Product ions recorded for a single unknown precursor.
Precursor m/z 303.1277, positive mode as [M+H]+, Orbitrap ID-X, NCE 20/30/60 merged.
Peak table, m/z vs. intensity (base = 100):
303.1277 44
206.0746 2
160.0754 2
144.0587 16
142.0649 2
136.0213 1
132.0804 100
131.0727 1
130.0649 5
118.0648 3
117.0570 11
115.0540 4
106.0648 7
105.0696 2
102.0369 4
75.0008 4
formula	C15H18N4OS
smiles	CCCc1nsc(NC2CCc3ccccc3NC2=O)n1
